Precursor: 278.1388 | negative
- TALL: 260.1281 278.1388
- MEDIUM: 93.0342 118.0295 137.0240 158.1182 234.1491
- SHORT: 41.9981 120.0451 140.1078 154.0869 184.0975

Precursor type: [M-H]-. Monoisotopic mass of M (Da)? 279.1471. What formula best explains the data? C15H21NO4. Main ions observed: 260.1281 C15H18NO3-; 234.1491 C14H20NO2-; 158.1182 C8H16NO2-; 118.0295 C7H4NO-; 93.0342 C6H5O-. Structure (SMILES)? O=C(O)CCCCCCCNC(=O)c1ccccc1O. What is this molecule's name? Salcaprozic acid. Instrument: Orbitrap ID-X. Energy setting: NCE 30%.
